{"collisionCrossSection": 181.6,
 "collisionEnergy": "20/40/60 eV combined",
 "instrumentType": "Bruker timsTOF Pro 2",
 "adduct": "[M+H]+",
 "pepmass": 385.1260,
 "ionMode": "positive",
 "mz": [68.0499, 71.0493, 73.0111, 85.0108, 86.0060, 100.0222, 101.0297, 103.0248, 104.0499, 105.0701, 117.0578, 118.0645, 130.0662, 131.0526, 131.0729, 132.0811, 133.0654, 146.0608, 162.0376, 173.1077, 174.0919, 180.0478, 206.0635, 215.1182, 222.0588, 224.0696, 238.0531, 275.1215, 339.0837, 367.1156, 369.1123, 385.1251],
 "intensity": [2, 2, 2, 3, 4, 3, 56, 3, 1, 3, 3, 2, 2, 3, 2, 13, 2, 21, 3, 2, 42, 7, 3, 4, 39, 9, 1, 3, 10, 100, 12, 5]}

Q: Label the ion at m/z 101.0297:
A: C4H7NS+
Q: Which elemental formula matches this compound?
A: C17H24N2O4S2
Q: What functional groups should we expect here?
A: amide; alcohol; sulfonamide; thioether; benzene ring
Q: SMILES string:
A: CC(=O)N1CCCc2ccc(S(=O)(=O)N3CCSCC3CCO)cc21
